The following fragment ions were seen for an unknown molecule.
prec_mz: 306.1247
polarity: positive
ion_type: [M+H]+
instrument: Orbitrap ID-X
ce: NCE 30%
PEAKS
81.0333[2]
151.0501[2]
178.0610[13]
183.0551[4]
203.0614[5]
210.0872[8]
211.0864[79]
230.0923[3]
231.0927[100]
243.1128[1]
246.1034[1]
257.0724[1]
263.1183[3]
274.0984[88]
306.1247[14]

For [M+H]+ the neutral molecule weighs 306.1247 - 1.0073 = 305.1174.
Filtering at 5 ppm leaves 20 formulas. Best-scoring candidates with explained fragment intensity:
C15H16FN3O3 -0.5 ppm, 100%
C7H18ClF2N7O2 -1.4 ppm, 93%
C8H13F2N9O2 +4.6 ppm, 68%
C15H16FN3O3 is favoured by the fragmentation data (-0.5 ppm; RDBE 9).
Sub-formulas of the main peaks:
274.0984 C14H13FN3O2+, loss of methanol (CH4O)
231.0927 C13H12FN2O+, loss of C2H5NO2
211.0864 C13H11N2O+, loss of C2H6FNO2
210.0872 C9H12N3O3+, loss of C6H5F
203.0614 C11H8FN2O+, loss of C4H9NO2
183.0551 C11H7N2O+, loss of C4H10FNO2
178.0610 C8H8N3O2+, loss of C7H9FO
Formula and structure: C15H16FN3O3; COCCN1CC2=C(C1=O)C(c1ccccc1F)NC(=O)N2
